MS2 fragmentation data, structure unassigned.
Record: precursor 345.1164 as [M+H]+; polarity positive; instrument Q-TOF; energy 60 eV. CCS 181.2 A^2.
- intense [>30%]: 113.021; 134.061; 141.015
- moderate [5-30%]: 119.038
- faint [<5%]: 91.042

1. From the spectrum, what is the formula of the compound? C17H14F2N4O2
2. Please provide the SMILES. COc1ccc(-c2nc(CNC(=O)c3ccc(F)cc3F)n[nH]2)cc1
